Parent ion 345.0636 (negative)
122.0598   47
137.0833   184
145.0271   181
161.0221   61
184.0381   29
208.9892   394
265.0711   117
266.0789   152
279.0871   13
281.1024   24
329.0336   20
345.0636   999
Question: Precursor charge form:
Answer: [M-H]-
Question: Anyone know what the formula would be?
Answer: C13H13F3N4O2S
Question: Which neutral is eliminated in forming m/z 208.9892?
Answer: C6H8N4
Question: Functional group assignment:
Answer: sulfonamide, benzene ring, pyrimidine, trifluoromethyl
Question: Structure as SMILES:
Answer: CN(C)c1ncc(NS(=O)(=O)c2cccc(C(F)(F)F)c2)cn1
Question: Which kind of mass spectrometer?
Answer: Orbitrap ID-X
Question: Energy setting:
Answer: NCE 20/60 merged
